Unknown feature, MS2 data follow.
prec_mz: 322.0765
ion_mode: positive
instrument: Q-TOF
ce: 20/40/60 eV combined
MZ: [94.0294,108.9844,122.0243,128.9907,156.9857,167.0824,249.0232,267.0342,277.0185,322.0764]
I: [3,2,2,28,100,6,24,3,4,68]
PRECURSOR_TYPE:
[M+H]+
Determine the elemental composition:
C15H13ClFN3O2
Proper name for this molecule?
4-(3-chloro-5-fluorobenzamido)-N,N-dimethylpyridine-2-carboxamide
Q: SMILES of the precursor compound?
CN(C)C(=O)c1cc(NC(=O)c2cc(F)cc(Cl)c2)ccn1
